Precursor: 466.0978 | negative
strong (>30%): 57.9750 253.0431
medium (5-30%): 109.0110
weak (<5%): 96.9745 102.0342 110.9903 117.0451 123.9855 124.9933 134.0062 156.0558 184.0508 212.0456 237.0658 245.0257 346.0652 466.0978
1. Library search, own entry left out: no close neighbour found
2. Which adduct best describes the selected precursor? [M-H]-
3. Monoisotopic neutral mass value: 467.1052
4. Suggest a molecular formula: C25H17N5O3S
5. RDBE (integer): 20
6. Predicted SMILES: O=C(NN=Cc1ccc(Sc2nc3ccccc3c(=O)n2-c2ccccc2)o1)c1ccncc1
7. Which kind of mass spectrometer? Orbitrap ID-X
8. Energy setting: NCE 20/30/60 merged
